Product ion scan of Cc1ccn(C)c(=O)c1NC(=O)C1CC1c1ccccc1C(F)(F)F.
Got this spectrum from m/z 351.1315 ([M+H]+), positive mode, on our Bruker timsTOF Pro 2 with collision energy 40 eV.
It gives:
big peaks (30-100%)	139.088	144.058	165.052	193.047
mid-size peaks (5-30%)	185.058 [C10H8F3+]	195.043 [C11H6F3+]	213.053 [C11H8F3O+]	293.109
Ion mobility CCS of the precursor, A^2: 174.0
